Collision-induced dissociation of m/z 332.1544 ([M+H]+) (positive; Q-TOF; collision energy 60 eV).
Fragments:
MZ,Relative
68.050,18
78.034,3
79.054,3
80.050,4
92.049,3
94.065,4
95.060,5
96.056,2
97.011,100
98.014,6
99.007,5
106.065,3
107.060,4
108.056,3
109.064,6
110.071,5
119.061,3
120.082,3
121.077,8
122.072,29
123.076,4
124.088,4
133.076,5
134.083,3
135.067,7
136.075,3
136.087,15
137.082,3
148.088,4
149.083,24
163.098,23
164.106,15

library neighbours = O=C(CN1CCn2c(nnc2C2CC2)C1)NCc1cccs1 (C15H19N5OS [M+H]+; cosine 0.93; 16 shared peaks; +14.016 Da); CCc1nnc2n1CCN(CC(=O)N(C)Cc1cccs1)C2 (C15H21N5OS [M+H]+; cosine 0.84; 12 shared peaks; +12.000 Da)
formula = C16H21N5OS
precursor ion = C16H22N5OS+
fragments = 163.098 C8H11N4+, 149.083 C7H9N4+, 122.072 C6H8N3+, 97.011 C5H5S+, 68.050 C4H6N+
groups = amide, tertiary amine, thiophene
smiles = CN(Cc1ccsc1)C(=O)CN1CCn2c(nnc2C2CC2)C1
